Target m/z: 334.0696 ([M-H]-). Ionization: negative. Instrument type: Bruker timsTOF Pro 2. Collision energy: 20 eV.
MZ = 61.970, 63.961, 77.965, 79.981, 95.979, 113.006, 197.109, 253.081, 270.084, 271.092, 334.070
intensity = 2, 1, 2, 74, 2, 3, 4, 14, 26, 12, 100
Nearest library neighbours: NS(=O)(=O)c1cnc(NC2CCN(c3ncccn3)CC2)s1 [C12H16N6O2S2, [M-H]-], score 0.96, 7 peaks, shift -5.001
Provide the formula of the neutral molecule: C15H17N3O2S2
Inferred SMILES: NS(=O)(=O)c1cnc(NCC2CC23CCc2ccccc23)s1
